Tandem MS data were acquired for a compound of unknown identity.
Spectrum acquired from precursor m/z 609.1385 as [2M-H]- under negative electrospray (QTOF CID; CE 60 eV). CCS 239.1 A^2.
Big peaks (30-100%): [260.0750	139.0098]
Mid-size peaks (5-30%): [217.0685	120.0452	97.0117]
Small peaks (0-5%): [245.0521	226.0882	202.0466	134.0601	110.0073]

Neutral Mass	305.0722
Fragments	260.0750 C14H14NO2S-, 139.0098 C6H5NOS-, 120.0452 C7H6NO-, 97.0117 C5H5S-
Formula	C15H15NO4S
Groups	carboxylic acid, amide, methoxy, benzene ring, thiophene
Smiles	COc1ccc(C(NC(=O)Cc2ccsc2)C(=O)O)cc1
